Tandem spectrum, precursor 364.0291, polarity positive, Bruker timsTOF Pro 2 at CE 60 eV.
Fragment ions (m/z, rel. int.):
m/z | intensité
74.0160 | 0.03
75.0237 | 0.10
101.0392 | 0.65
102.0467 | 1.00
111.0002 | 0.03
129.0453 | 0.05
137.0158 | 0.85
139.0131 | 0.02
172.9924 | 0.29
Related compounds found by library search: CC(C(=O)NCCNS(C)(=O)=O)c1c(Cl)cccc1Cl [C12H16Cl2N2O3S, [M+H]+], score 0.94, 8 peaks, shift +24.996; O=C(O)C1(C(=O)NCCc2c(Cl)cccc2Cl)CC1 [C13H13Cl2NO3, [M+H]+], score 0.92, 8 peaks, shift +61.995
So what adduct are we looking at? [M+H]+
What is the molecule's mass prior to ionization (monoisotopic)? 363.0211
Formula: C13H15Cl2N3O3S
Best-matching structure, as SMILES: c1(C)onc(N)c1S(=O)(=O)N(C)C(C)c1ccc(Cl)cc1Cl
Compound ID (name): 3-amino-N-[1-(2,4-dichlorophenyl)ethyl]-N,5-dimethyl-1,2-oxazole-4-sulfonamide
